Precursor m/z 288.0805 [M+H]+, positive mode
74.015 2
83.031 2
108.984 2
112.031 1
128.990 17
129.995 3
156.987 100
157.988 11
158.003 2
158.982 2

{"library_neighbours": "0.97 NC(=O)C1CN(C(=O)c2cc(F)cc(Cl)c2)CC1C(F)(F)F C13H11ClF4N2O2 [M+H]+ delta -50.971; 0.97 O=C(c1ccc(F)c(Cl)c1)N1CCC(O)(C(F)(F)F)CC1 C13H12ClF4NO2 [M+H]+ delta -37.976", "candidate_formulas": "C9H16F2NO5P (-0.7 ppm), C13H15ClFNO3 (+2.7 ppm), C9H8F3N7O (-3.5 ppm), C9H14ClN7S (+4.3 ppm); 42 CHNOPSFCl formulas within 10 ppm", "formula": "C13H15ClFNO3", "fragments": "156.987 C7H3ClFO+, 128.990 C6H3ClF+", "groups": "ester; amide; methoxy; benzene ring; aryl fluoride; aryl chloride", "smiles": "COC(=O)C(C)(C)CNC(=O)c1cccc(F)c1Cl", "instrument": "Bruker timsTOF Pro 2", "collision_energy": "40 eV"}
